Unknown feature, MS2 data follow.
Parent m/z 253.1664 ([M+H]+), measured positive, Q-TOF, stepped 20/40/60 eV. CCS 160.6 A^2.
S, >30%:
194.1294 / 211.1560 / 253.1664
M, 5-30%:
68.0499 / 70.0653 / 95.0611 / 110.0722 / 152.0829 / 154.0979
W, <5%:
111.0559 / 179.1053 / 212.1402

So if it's [M+H]+, the molecule itself is 253.1664 - 1.0073 = 252.1591 Da.
A 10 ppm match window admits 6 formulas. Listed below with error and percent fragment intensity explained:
C12H20N4O2 +2.0 ppm, 100%
C9H21FN4O3 -2.6 ppm, 80%
C10H25N2O3P -4.6 ppm, 90%
C7H21ClN8 +5.4 ppm, 40%
Chosen: C12H20N4O2. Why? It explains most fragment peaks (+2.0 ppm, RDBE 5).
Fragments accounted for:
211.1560 C10H19N4O+, loss of ketene (C2H2O)
194.1294 C10H16N3O+, loss of C2H5NO
154.0979 C7H12N3O+, loss of C5H9NO
152.0829 C7H10N3O+, loss of C5H11NO
111.0559 C5H7N2O+, loss of C7H14N2O
110.0722 C5H8N3+, loss of C7H13NO2
95.0611 C5H7N2+, loss of C7H14N2O2
70.0653 C4H8N+, loss of C8H13N3O2; pyrrolinium (proline/pyrrolidine immonium)
68.0499 C4H6N+, loss of C8H15N3O2
Record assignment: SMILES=CC(=O)NC1CCN(c2noc(C(C)(C)C)n2)C1; formula=C12H20N4O2
